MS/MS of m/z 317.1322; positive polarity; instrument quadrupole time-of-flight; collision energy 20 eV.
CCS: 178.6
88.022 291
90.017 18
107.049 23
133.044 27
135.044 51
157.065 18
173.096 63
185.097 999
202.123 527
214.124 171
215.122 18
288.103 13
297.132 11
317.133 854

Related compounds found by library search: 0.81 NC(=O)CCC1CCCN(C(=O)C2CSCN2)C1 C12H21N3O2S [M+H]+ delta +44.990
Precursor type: [M+H-NH3]+
Formula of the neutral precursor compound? C17H23N3O2S
Assign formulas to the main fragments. 214.124 C14H16NO+, 202.123 C13H16NO+, 185.097 C13H13O+, 173.096 C12H13O+, 88.022 C3H6NS+
Identify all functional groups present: amide, primary amine, secondary amine, thioether, benzene ring, piperidine
Connectivity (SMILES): NC1CC2(CCN(C(=O)C3CSCN3)CC2)Oc2ccccc21
